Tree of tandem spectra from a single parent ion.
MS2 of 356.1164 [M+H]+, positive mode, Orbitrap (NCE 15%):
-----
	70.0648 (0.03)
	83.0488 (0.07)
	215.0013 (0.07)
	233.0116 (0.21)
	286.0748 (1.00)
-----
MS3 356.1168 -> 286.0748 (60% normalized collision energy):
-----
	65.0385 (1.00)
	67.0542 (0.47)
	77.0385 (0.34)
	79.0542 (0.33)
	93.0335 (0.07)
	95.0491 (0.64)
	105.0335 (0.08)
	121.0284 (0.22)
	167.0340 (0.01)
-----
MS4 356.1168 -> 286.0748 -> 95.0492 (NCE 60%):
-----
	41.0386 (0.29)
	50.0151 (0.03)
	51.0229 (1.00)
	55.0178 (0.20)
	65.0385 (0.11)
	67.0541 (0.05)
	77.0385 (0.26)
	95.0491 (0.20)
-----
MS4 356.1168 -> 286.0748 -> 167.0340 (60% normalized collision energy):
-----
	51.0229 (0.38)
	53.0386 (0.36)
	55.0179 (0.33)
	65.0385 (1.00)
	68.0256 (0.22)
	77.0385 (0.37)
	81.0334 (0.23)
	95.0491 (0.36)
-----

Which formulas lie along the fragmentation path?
C16H22NO6S+ -(C4H6O)-> C12H16NO5S+ -(C6H9NO4S)-> C6H7O+
- what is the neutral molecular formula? C16H21NO6S
- Molecular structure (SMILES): COc1cc(C(=O)O)ccc1S(=O)(=O)N(CC1CCOC1)C1CC1
